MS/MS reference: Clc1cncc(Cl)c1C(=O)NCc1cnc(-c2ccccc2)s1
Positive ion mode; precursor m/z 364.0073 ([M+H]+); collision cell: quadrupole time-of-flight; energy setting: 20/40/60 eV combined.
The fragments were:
big peaks [over 30%] at m/z 174.038 [C10H8NS+]; 364.008 [C16H12Cl2N3OS+].
mid-size peaks [5 to 30%] at m/z 104.050; 121.011; 145.957 [C5H2Cl2N+]; 162.038 [C9H8NS+]; 173.952.
small peaks [up to 5%] at m/z 70.996; 109.980 [C5HClN+]; 130.066; 147.972 [C5H4Cl2N+].
Collision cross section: 181.9
